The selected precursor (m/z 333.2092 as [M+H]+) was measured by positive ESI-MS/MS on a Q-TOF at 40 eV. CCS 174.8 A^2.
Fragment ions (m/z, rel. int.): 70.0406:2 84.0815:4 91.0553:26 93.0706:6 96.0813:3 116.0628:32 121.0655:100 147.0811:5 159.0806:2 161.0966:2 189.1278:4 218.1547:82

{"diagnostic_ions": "84.0815 = tetrahydropyridinium (piperidine type)", "formula": "C18H25FN4O", "smiles": "COc1ccccc1C1CCC(C)CN1Cc1ncnn1CCF"}
